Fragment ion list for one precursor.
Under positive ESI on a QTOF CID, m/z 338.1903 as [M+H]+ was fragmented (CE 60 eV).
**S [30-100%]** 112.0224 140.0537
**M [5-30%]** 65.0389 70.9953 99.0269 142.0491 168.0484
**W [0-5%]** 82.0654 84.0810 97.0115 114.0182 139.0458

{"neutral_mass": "337.1824", "precursor_ion": "C17H28N3O2S+", "fragments": "168.0484 C8H10NOS+; 140.0537 C7H10NS+; 112.0224 C5H6NS+; 84.0810 C5H10N+; 65.0389 C5H5+", "diagnostic_ions": "84.0810 = tetrahydropyridinium (piperidine type)", "formula": "C17H27N3O2S", "rdbe": "6", "groups": "amide; piperidine; thiazole", "smiles": "Cc1nc(CCCC(=O)N2CCC(NC(=O)C(C)C)CC2)cs1"}
